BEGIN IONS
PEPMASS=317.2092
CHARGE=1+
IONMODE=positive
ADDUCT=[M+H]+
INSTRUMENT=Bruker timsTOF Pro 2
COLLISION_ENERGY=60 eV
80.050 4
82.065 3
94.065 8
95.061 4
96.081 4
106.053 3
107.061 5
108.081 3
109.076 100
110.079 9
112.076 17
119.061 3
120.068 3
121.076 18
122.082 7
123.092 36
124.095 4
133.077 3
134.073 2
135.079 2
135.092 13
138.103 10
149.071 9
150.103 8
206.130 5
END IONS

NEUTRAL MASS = 316.2012
PRECURSOR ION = C16H25N6O+
FRAGMENTS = 123.092 C7H11N2+, 121.076 C7H9N2+, 109.076 C6H9N2+
FORMULA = C16H24N6O
RDBE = 8
GROUPS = amide; secondary amine; pyrrolidine; pyrazole
SMILES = Cc1c(C2CNCC2C(=O)N(C)CCn2cccn2)cnn1C
